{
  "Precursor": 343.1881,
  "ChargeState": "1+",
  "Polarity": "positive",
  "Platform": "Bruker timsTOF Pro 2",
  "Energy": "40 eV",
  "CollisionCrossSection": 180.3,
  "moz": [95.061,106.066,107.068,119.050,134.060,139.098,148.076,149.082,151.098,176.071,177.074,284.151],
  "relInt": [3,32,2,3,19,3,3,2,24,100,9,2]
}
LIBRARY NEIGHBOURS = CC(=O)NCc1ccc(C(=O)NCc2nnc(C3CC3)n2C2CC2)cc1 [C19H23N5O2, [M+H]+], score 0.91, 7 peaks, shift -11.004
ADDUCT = [M+H]+
NEUTRAL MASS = 342.1804
FORMULA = C17H22N6O2
FRAGMENTS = 176.071 C10H10NO2+; 151.098 C7H11N4+; 106.066 C7H8N+
GROUPS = amide; benzene ring; pyrrolidine
SMILES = CC(=O)NCc1cccc(C(=O)N2CCCC2c2nc(N)n(C)n2)c1
